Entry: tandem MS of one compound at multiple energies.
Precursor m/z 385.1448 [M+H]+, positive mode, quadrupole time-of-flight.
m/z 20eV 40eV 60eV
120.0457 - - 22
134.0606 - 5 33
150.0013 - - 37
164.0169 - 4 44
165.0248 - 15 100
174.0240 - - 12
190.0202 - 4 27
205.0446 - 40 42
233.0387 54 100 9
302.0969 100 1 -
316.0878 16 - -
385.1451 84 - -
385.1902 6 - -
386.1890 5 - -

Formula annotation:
C18H20N6O2S
Write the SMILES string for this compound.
n1(C)cnnc1C1CCCN1C(=O)c1csc(Nc2ccc(OC)cc2)n1
